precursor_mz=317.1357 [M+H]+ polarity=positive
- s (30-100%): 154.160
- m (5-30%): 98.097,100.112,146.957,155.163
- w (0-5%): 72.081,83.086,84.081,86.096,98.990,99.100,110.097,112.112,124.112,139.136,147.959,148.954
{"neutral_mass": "316.1279", "candidate_formulas": "C14H24N2O2S2 (+1.6 ppm), C11H25FN2O3S2 (-2.0 ppm), C10H24N2O7S (-6.3 ppm), C12H15F3N6O (+7.8 ppm); 49 CHNOPSFCl formulas within 10 ppm", "formula": "C14H24N2O2S2", "rdbe": "4", "smiles": "CC(C)(CN1CCCCCC1)NS(=O)(=O)c1cccs1", "instrument": "Bruker timsTOF Pro 2", "collision_energy": "40 eV", "ccs": "167.1"}
